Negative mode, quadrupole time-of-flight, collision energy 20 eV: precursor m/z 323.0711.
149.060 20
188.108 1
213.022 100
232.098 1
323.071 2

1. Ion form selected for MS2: [M-H]-
2. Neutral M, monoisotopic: 324.0780
3. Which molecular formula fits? C14H16N2O5S
4. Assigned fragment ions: 213.022 C9H9O4S-; 149.060 C9H9O2-
5. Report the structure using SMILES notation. CCc1oncc1NS(=O)(=O)c1cc(C(=O)O)cc(C)c1C
6. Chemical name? 3-[(5-ethyl-1,2-oxazol-4-yl)sulfamoyl]-4,5-dimethylbenzoic acid
